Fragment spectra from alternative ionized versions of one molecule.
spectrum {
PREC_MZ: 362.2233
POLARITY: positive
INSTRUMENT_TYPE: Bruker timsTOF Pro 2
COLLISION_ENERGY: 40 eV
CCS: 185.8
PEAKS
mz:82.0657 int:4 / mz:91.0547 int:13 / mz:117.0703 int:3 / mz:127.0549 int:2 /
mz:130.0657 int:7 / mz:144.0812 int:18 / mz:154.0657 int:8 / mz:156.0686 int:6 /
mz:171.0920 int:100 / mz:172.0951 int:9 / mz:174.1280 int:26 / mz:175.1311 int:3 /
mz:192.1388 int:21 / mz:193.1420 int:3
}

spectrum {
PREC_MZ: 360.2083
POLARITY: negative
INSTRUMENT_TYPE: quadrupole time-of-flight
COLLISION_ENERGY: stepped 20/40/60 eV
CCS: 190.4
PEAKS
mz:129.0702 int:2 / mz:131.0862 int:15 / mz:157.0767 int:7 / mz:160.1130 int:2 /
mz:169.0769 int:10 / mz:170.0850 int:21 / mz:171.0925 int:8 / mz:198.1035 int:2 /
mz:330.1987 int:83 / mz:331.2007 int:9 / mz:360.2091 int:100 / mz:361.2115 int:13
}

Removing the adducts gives 361.2160 from 362.2233 as [M+H]+, 361.2156 from 360.2083 as [M-H]-.
Question: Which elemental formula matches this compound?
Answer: C23H27N3O
Question: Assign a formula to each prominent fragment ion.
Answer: from the [M-H]- precursor, 330.1987 C22H24N3-, 171.0925 C11H11N2-, 170.0850 C11H10N2-, 169.0769 C11H9N2-, 131.0862 C10H11-
Question: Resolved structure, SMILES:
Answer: Cc1cccc(-c2[nH]ncc2CN2CCCC(CO)(c3ccccc3)C2)c1
Question: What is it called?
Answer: (1-{[5-(3-methylphenyl)-1H-pyrazol-4-yl]methyl}-3-phenylpiperidin-3-yl)methanol
